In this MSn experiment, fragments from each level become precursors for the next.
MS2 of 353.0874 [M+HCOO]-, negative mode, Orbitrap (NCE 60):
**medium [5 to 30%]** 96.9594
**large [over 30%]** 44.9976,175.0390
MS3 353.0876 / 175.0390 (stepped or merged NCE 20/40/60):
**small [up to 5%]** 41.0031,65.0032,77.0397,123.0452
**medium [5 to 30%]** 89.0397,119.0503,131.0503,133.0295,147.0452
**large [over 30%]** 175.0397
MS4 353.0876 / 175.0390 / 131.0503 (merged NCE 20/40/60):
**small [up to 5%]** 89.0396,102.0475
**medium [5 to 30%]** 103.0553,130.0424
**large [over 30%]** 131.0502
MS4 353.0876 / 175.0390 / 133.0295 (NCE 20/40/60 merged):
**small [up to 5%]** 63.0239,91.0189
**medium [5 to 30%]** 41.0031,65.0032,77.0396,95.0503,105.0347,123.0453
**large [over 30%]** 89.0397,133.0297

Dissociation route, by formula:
C16H17O9-, minus C6H10O6 gives C10H7O3-, minus CO2 gives C9H7O-
C16H17O9-, minus C6H10O6 gives C10H7O3-, minus C2H2O gives C8H5O2-
Formula: C15H16O7
Smiles: Cc1cc(=O)oc2cc(OC3OCC(O)C(O)C3O)ccc12
